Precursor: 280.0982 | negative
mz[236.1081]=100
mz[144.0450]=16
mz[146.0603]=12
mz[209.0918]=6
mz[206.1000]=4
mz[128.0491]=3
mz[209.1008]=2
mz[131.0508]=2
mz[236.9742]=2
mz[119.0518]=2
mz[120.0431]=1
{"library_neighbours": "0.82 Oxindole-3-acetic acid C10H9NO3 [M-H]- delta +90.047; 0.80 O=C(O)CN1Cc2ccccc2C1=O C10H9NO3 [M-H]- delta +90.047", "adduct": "[M-H]-", "formula": "C17H15NO3", "fragments": "236.1081 C16H14NO-, 206.1000 C15H12N-, 146.0603 C9H8NO-, 144.0450 C9H6NO-", "smiles": "O=C(O)c1ccc2c(c1)CN(C(=O)c1ccccc1)CC2", "instrument": "Bruker timsTOF Pro 2", "collision_energy": "40 eV", "ccs": "176.6"}
